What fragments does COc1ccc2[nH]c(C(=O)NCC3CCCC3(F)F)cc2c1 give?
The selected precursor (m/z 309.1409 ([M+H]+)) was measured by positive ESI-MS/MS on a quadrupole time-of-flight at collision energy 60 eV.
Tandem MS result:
MEDIUM [5-30%]: 77.039 [C6H5+] / 105.058 [C7H7N+] / 116.050 [C5H7FNO+] / 117.058 [C8H7N+] / 133.053 / 174.056 [C10H8NO2+]
LARGE [30-100%]: 119.050 / 146.061
